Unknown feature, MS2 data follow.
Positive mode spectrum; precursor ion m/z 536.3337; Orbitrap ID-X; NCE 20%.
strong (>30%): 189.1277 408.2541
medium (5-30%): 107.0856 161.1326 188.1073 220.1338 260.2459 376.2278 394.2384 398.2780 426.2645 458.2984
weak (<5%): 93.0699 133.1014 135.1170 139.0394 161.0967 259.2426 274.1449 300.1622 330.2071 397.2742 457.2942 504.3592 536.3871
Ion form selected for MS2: [M+NH4]+. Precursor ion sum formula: C28H46N3O7+. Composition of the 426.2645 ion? C26H36NO4+. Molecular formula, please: C28H42N2O7. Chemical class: Macrolactams. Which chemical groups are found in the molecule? lactam, phenol, alcohol, methoxy, carbamate, benzene ring. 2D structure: COC1CCC=C(C)C(=O)Nc2cc(O)cc(c2)CC(C)CC(OC)C(O)C(C)C=C(C)C1OC(N)=O.
